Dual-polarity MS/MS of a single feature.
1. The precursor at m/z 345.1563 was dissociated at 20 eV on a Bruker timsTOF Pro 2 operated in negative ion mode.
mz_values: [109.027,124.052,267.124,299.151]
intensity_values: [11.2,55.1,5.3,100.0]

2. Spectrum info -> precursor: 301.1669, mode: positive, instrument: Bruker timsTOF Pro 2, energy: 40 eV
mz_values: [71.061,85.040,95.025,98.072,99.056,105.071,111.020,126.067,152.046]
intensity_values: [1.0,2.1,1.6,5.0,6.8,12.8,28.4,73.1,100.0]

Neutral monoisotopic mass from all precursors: 300.1581 from 345.1563 as [M+HCOO]-, 300.1596 from 301.1669 as [M+H]+.
formula	C16H20N4O2
fragments	from the [M+H]+ precursor, 152.046 C6H6N3O2+, 126.067 C5H8N3O+, 105.071 C8H9+, 99.056 C4H7N2O+, 98.072 C4H8N3+
smiles	COc1ncncc1NC(=O)NCC(C)c1cccc(C)c1
name	3-(4-methoxypyrimidin-5-yl)-1-[2-(3-methylphenyl)propyl]urea
